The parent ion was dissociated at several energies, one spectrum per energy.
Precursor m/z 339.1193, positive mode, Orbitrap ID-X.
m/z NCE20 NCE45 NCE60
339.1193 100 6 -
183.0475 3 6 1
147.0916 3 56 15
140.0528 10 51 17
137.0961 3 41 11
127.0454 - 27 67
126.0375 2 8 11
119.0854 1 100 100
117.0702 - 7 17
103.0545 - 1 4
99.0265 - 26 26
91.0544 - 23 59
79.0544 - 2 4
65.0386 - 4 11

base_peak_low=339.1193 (C16H23N2O2S2+); base_peak_high=119.0854 (C9H11+)
Ion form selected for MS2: [M+H]+
Anyone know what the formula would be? C16H22N2O2S2
Report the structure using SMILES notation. Cc1nc(C)c(CCNS(=O)(=O)c2cc(C)c(C)cc2C)s1
